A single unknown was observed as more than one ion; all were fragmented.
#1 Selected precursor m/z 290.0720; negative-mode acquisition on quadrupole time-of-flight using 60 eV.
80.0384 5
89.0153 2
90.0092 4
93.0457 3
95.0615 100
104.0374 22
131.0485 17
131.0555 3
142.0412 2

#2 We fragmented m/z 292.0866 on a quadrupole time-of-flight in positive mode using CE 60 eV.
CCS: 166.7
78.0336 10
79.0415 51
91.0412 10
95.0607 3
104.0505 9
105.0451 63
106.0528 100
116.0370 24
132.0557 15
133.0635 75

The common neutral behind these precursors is 291.0793 from 290.0720 as [M-H]-, 291.0793 from 292.0866 as [M+H]+.
formula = C12H13N5O2S
fragments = from the [M+H]+ precursor, 132.0557 C7H6N3+, 116.0370 C7H4N2+, 95.0607 C5H7N2+, 79.0415 C5H5N+, 78.0336 C5H4N+
smiles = Cc1nn(C)cc1S(=O)(=O)Nc1cccc2[nH]ncc12
